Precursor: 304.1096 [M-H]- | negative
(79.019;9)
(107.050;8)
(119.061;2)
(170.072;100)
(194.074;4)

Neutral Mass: 305.1164
Candidate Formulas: C9H17FN7O2P (+1.1 ppm), C18H15N3O2 (+1.5 ppm), C15H19ClF3N (+3.5 ppm), C8H16FN9OS (-4.5 ppm), C16H14F3N3 (+9.5 ppm); 39 CHNOPSFCl formulas within 10 ppm
Formula: C18H15N3O2
Rdbe: 13
Smiles: O=C(Nc1ccc(-c2ncccn2)cc1)c1ccoc1C1CC1
Name: 2-cyclopropyl-N-[4-(pyrimidin-2-yl)phenyl]furan-3-carboxamide
Instrument: Bruker timsTOF Pro 2
Collision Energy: 60 eV
Ccs: 179.3
